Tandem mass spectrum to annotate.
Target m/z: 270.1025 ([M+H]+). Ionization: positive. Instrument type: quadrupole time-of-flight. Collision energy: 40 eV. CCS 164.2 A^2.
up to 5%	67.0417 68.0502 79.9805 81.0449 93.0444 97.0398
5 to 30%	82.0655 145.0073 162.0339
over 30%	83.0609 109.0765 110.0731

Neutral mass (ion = [M+H]+): 270.1025 - 1.0073 = 269.0952 Da.
Mass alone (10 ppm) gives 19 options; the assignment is C10H15N5O2S, error +2.1 ppm, RDBE 6.
Main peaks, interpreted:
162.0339 C4H8N3O2S+, loss of C6H8N2
145.0073 C4H5N2O2S+, loss of C6H11N3
109.0765 C6H9N2+, loss of C4H7N3O2S
83.0609 C4H7N2+, loss of C6H9N3O2S
79.9805 H2NO2S+, loss of C10H14N4
This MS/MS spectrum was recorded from CC(NS(=O)(=O)c1cnn(C)c1)c1cnn(C)c1, which has the formula C10H15N5O2S.
